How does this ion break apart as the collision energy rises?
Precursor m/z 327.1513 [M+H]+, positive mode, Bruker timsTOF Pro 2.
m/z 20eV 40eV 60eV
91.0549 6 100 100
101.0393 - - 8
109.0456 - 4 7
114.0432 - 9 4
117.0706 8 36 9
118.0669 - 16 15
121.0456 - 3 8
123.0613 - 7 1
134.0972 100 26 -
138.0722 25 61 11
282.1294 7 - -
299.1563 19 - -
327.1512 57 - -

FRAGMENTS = 299.1563 C18H20FN2O+; 138.0722 C8H9FN+
FORMULA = C19H19FN2O2
SMILES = O=C1NC(Cc2cccc(F)c2)C(=O)NC1CCc1ccccc1
